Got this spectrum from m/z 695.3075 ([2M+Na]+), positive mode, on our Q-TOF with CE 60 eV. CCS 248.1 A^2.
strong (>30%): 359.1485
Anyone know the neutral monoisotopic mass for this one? 336.1586
Based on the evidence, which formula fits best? C19H20N4O2
Deduce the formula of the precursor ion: C38H40N8NaO4+
Assign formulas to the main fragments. 359.1485 C19H20N4NaO2+
